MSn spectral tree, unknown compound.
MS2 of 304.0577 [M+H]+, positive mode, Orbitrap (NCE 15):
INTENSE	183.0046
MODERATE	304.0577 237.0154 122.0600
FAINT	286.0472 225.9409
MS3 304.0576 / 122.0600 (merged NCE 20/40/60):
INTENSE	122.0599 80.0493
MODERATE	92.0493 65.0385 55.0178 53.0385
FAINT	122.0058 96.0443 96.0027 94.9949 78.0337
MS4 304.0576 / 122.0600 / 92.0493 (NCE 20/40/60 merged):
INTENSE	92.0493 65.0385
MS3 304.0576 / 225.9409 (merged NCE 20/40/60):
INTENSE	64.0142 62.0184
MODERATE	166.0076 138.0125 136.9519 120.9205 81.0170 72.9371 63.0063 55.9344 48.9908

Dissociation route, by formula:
C14H14N3OS2+, minus C7H6N2S2 gives C7H8NO+, minus CH2O gives C6H6N+
1. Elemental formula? C14H13N3OS2
2. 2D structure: O=C(CCn1cccc1)Nc1nc(-c2cccs2)cs1
